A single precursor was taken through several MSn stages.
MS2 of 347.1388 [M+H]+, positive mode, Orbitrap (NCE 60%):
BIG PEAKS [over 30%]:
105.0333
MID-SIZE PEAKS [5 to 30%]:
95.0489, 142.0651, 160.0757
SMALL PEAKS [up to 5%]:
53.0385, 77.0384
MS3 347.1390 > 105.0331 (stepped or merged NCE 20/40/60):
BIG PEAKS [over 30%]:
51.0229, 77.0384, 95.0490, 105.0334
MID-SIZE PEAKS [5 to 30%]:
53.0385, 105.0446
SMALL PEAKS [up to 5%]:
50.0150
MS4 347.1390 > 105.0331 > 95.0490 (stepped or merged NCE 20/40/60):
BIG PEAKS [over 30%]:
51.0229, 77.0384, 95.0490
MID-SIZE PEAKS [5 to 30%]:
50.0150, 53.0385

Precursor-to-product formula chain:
C21H19N2O3+ -(C14H14N2O2)-> C7H5O+
Q: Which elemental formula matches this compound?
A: C21H18N2O3
Q: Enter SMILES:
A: c12ccccc1C(C#N)(CC(=O)OCC)N(C(=O)c1ccccc1)C=C2
